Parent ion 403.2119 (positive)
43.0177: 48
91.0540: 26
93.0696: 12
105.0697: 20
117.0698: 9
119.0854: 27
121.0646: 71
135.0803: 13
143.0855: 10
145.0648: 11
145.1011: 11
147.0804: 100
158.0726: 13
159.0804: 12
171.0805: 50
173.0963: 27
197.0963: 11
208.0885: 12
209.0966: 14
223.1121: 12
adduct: [M+H]+
neutral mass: 402.2042
formula: C23H30O6
fragments: 173.0963 C12H13O+; 171.0805 C12H11O+; 147.0804 C10H11O+; 121.0646 C8H9O+; 119.0854 C9H11+; 105.0697 C8H9+; 91.0540 C7H7+; 43.0177 C2H3O+
class: Pregnane steroids
np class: Terpenoids / Steroids / Pregnane steroids
smiles: C12C(O)CC3(C)C(CCC3(O)C(=O)COC(C)=O)C1CCC1=CC(=O)C=CC12C
name: prednisolone acetate
reported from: Rehmannia glutinosa
instrument: Orbitrap ID-X
collision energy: 60% (normalized)
